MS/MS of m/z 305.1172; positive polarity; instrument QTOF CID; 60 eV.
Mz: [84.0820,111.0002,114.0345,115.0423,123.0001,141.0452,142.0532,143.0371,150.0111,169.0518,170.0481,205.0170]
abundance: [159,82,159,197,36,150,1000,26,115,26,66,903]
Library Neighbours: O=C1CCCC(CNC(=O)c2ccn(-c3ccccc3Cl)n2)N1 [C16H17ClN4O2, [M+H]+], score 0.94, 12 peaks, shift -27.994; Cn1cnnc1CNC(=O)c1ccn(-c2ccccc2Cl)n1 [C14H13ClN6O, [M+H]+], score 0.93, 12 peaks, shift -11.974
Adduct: [M+H]+
Candidate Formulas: C12H18ClFN4O2 (-1.0 ppm), C15H17ClN4O (+2.7 ppm), C10H17FN6O2S (-6.1 ppm), C10H17ClF4N4 (+7.0 ppm), C14H21ClO5 (+7.1 ppm); 51 CHNOPSFCl formulas within 10 ppm
Formula: C15H17ClN4O
Precursor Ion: C15H18ClN4O+
Fragments: 205.0170 C10H6ClN2O+, 142.0532 C9H6N2+, 141.0452 C9H5N2+, 111.0002 C6H4Cl+, 84.0820 C5H10N+
Smiles: NCC1CCCN1C(=O)c1ccn(-c2cccc(Cl)c2)n1
